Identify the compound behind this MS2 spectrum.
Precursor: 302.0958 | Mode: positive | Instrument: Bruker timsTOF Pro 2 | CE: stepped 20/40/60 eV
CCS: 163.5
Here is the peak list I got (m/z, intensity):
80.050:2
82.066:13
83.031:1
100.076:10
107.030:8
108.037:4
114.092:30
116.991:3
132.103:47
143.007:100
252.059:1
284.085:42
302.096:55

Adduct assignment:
[M+H]+
What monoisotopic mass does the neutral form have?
301.0881
Parent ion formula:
C14H18ClFNO3+
Major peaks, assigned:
284.085 C14H16ClFNO2+, 143.007 C7H5ClF+, 132.103 C6H14NO2+, 114.092 C6H12NO+, 82.066 C5H8N+
Ion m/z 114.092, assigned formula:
C6H12NO+
Neutral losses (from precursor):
H2O (water) to 284.085
Identify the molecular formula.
C14H17ClFNO3
Rings/DBs:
6
Identify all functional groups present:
amide; alcohol; methoxy; benzene ring; pyrrolidine; aryl fluoride; aryl chloride
Canonical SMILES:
COC1CC(CO)N(C(=O)Cc2ccc(F)cc2Cl)C1
Common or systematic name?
2-(2-chloro-4-fluorophenyl)-1-[(2S,4S)-2-(hydroxymethyl)-4-methoxypyrrolidin-1-yl]ethan-1-one
